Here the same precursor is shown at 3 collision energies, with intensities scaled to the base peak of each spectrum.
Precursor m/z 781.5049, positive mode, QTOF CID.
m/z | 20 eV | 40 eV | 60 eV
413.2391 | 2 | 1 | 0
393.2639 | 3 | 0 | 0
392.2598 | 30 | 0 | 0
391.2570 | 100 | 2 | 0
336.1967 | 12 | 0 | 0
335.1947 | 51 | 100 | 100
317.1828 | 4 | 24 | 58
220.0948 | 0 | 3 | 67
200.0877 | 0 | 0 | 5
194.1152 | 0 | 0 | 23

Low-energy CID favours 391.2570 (C20H34F3N2O2+), whereas high-energy CID favours 335.1947 (C16H26F3N2O2+).
1. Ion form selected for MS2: [2M+H]+
2. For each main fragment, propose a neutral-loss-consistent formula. 391.2570 C20H34F3N2O2+, 335.1947 C16H26F3N2O2+, 220.0948 C10H13F3NO+, 194.1152 C9H15F3N+
3. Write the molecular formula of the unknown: C20H33F3N2O2
4. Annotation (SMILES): CC(C)(C)OC1CC(CCNC(=O)N2CCC(C(F)(F)F)C3(CCC3)C2)C1
